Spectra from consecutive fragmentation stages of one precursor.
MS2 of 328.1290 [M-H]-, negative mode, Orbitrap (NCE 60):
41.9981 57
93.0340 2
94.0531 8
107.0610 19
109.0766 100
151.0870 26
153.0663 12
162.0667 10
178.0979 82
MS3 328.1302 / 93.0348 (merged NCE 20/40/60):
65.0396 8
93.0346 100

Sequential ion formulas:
C17H18N3O4-, minus C11H13N3O3 gives C6H5O-
1. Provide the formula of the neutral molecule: C17H19N3O4
2. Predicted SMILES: Cc1nn(C)c(C)c1C(=O)N1CCOc2ccccc2C1C(=O)O
